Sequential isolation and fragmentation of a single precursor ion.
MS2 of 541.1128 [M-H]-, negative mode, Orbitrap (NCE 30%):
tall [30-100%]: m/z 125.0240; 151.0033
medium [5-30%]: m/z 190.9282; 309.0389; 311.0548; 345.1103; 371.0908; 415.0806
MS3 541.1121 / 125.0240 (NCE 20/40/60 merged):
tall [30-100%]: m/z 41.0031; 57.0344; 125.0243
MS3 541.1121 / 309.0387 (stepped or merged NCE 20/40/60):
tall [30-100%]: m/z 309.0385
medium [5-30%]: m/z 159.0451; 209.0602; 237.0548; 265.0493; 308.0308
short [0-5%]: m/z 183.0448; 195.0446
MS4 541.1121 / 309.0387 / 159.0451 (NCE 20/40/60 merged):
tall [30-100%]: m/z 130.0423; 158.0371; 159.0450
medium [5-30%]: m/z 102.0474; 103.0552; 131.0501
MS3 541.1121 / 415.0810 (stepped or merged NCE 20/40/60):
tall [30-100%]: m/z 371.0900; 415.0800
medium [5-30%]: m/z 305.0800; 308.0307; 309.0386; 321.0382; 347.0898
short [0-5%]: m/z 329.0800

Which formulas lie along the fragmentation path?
C30H21O10-, minus C24H16O7 gives C6H5O3-
C30H21O10-, minus C13H12O4 gives C17H9O6-, minus C7H2O4 gives C10H7O2-
C30H21O10-, minus C6H6O3 gives C24H15O7-
Elemental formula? C30H22O10
Compound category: Phenylpropanoids and polyketides > Flavonoids > Biflavonoids and polyflavonoids
What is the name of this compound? Chamaejasmine
Putative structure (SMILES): O=C1c2c(O)cc(O)cc2OC(c2ccc(O)cc2)C1C1C(=O)c2c(O)cc(O)cc2OC1c1ccc(O)cc1
